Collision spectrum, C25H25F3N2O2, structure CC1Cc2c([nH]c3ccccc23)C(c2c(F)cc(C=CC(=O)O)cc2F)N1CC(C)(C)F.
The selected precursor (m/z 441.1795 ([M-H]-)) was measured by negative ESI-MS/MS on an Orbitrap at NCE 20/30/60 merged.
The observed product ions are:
dominant [over 30%]: 240.0812 278.0976 337.1696 441.1776. intermediate [5 to 30%]: 252.0822 260.0875 357.1756 375.1859 377.1810. minor [up to 5%]: 239.0733 258.0915 301.1137 302.1214.
